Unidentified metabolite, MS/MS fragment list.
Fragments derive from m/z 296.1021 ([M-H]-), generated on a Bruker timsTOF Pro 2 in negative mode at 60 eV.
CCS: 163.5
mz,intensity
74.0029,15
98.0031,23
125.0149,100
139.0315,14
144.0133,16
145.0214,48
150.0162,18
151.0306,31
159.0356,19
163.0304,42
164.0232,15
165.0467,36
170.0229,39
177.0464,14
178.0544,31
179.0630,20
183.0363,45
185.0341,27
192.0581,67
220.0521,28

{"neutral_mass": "297.1089", "formula": "C14H14F3N3O", "rdbe": "8", "smiles": "CN1CC(Nc2cc(C#N)ccc2C(F)(F)F)CCC1=O"}
